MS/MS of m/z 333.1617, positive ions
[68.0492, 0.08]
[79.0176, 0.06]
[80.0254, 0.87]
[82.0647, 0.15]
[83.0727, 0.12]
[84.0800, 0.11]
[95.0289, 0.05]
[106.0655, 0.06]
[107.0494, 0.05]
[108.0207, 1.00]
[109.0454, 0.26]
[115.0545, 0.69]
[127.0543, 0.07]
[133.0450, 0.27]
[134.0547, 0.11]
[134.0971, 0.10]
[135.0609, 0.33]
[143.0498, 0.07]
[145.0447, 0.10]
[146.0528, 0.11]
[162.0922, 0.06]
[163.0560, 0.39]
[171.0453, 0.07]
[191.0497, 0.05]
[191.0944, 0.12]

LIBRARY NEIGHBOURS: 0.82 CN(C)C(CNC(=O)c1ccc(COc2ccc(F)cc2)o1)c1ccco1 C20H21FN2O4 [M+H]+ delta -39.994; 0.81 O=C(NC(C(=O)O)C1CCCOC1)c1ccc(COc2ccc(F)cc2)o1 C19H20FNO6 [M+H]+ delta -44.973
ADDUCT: [M+H]+
FORMULA: C18H21FN2O3
PRECURSOR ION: C18H22FN2O3+
FRAGMENTS: 191.0944 C11H13NO2+; 163.0560 C10H8FO+; 109.0454 C7H6F+; 108.0207 C6H4O2+; 84.0800 C5H10N+; 83.0727 C5H9N+; 82.0647 C5H8N+; 80.0254 C5H4O+
SMILES: CNC1CCCN(C(=O)c2ccc(COc3ccc(F)cc3)o2)C1
INSTRUMENT: Bruker timsTOF Pro 2
COLLISION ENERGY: 60 eV
CCS: 178.4
